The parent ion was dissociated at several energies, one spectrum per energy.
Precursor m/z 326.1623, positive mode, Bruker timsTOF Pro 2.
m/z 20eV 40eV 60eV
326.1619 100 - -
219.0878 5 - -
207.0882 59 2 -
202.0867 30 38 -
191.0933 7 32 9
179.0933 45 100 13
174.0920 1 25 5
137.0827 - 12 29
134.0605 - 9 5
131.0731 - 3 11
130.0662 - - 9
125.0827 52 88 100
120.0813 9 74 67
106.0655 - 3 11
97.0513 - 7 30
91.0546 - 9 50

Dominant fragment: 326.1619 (C17H20N5O2+) at low energy, 125.0827 (C5H9N4+) at high energy.
1. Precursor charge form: [M+H]+
2. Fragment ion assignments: 207.0882 C9H11N4O2+, 202.0867 C12H12NO2+, 191.0933 C9H11N4O+, 179.0933 C8H11N4O+, 174.0920 C11H12NO+, 137.0827 C6H9N4+, 131.0731 C9H9N+, 125.0827 C5H9N4+
3. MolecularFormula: C17H19N5O2
4. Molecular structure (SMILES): Cc1cccc(N2CC(C(=O)N3CCCn4ncnc43)CC2=O)c1
5. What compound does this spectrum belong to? 1-(3-methylphenyl)-4-{4H,5H,6H,7H-[1,2,4]triazolo[1,5-a]pyrimidine-4-carbonyl}pyrrolidin-2-one
